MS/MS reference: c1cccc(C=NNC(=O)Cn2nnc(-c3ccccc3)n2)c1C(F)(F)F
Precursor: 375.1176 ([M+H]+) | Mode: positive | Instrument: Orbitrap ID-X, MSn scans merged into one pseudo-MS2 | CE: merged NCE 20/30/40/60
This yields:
181.0571, 100 C9H7F2N2+
229.0581, 98 C10H8F3N2O+
134.0400, 76 C8H5FN+
107.0291, 32 C7H4F+
154.0462, 26 C8H6F2N+
375.1170, 18 C17H14F3N6O+
159.0416, 15
209.0520, 13 C10H7F2N2O+
132.0443, 13 C8H6NO+
150.0349, 11
126.0275, 11
109.0448, 9 C7H6F+
